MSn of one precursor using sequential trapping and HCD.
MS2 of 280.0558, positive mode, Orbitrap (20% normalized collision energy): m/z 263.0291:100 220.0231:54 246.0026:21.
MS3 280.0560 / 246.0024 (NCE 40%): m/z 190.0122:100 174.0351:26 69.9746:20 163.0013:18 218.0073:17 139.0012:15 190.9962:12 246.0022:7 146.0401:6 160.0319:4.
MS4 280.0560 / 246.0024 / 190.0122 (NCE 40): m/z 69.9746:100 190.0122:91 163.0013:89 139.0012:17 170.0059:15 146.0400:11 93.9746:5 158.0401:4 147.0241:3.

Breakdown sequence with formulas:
C12H11FN3O2S+, minus H6N2 gives C12H5FNO2S+, minus C2O2 gives C10H5FNS+
What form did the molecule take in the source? [M+H]+. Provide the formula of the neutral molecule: C12H10FN3O2S. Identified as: TPCA-1. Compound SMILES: NC(=O)Nc1sc(-c2ccc(F)cc2)cc1C(N)=O.
